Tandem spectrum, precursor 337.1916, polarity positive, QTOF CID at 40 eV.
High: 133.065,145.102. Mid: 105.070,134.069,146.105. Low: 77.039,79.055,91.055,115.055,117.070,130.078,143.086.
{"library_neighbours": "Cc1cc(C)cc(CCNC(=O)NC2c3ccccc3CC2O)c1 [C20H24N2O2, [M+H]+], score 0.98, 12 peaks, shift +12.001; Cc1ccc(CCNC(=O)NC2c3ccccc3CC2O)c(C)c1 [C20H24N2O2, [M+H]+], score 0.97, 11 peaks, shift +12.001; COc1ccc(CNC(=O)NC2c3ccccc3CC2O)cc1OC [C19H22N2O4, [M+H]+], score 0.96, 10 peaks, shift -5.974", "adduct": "[M+H]+", "candidate_formulas": "C14H24N8S (-0.4 ppm), C12H26FN6O2P (+1.3 ppm), C21H24N2O2 (+1.6 ppm), C13H25F5N2O2 (+2.1 ppm), C18H28N2O2S (-8.4 ppm); 31 CHNOPSFCl formulas within 10 ppm", "formula": "C21H24N2O2", "fragments": "145.102 C11H13+, 133.065 C9H9O+, 105.070 C8H9+", "smiles": "Cc1ccc2c(c1)C(NC(=O)NC1c3ccccc3CC1O)CCC2"}
